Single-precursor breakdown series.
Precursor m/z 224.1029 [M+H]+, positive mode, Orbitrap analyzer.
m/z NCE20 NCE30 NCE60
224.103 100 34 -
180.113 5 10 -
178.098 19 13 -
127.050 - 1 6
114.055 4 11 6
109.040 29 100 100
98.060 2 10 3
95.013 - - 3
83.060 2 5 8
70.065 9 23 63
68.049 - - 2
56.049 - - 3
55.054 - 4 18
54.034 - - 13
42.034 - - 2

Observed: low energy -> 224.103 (C10H14N3O3+) base peak; high energy -> 109.040 (C5H5N2O+) base peak.
FRAGMENTS: 178.098 C9H12N3O+, 114.055 C5H8NO2+, 109.040 C5H5N2O+, 70.065 C4H8N+, 55.054 C4H7+, 54.034 C3H4N+
FORMULA: C10H13N3O3
SMILES: Cn1nccc1C(=O)N1CCCC1C(=O)O
